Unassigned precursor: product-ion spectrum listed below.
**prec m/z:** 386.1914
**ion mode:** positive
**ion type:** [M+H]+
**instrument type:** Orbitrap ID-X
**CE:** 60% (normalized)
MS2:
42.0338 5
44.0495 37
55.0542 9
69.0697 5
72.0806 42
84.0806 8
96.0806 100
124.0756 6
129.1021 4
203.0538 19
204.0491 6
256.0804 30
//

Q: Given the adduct [M+H]+, what is the neutral mass? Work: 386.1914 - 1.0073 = 385.1841 Da.
Elemental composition C16H22F3N7O (+0.9 ppm, RDBE 8), picked from 35 formulas within 5 ppm.
Product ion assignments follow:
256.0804 C10H9F3N5+, loss of C6H14N2O
204.0491 C6H5F3N5+, loss of C10H18N2O
124.0756 C7H10NO+, loss of C9H13F3N6
96.0806 C6H10N+, loss of C10H13F3N6O
84.0806 C5H10N+, loss of C11H13F3N6O; tetrahydropyridinium (piperidine type)
72.0806 C4H10N+, loss of C12H13F3N6O
69.0697 C5H9+, loss of C11H14F3N7O
55.0542 C4H7+, loss of C12H16F3N7O
44.0495 C2H6N+, loss of C14H17F3N6O
Formula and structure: C16H22F3N7O; CCCNC(=O)CN1CCC(Nc2cc(C(F)(F)F)nc3ncnn23)CC1
